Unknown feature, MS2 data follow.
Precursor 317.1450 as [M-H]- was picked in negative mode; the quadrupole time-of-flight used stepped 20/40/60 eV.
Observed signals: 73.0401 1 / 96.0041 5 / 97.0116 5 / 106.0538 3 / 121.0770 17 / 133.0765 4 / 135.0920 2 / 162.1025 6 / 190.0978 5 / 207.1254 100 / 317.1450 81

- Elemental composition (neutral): C16H22N4OS
- Proposed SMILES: O=C(CN1CCCC(c2ccn[nH]2)C1)NCCc1cccs1
